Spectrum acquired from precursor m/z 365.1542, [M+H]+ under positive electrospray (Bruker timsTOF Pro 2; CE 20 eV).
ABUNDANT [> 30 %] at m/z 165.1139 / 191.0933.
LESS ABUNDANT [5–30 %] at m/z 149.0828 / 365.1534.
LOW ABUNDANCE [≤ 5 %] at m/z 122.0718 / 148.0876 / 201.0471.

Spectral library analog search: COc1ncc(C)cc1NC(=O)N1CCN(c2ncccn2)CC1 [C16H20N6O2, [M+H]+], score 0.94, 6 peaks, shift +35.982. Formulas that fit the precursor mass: C13H27F3N2O2S2 (+0.9 ppm), C16H18F2N6O2 (+2.7 ppm), C13H22ClF5N4 (+4.4 ppm), C23H24O2S (-7.6 ppm); 88 CHNOPSFCl formulas within 10 ppm. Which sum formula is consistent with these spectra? C16H18F2N6O2. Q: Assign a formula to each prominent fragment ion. 191.0933 C9H11N4O+; 165.1139 C8H13N4+; 122.0718 C6H8N3+. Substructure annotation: urea; pyridine; piperazine; pyrimidine. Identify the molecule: N-[2-(2,2-difluoroethoxy)pyridin-3-yl]-4-(pyrimidin-2-yl)piperazine-1-carboxamide. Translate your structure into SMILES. O=C(Nc1cccnc1OCC(F)F)N1CCN(c2ncccn2)CC1.
